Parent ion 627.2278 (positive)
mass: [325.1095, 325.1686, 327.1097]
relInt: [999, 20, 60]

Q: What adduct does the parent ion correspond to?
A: [2M+Na]+
Q: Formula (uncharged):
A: C15H18N4OS
Q: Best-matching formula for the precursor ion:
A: C30H36N8NaO2S2+
Q: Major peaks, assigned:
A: 325.1095 C15H18N4NaOS+
Q: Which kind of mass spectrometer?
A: Bruker timsTOF Pro 2
Q: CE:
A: 20 eV
Q: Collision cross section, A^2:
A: 243.0
